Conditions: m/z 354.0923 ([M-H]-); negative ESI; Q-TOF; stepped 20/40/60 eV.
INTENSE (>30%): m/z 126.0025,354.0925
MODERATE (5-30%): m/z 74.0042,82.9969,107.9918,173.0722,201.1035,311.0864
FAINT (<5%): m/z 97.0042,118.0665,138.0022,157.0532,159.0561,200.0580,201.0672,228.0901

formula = C18H17N3O3S
smiles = O=C(Cn1nc(-c2cccs2)oc1=O)NC1(c2ccccc2)CCC1
name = 2-[2-oxo-5-(thiophen-2-yl)-2,3-dihydro-1,3,4-oxadiazol-3-yl]-N-(1-phenylcyclobutyl)acetamide
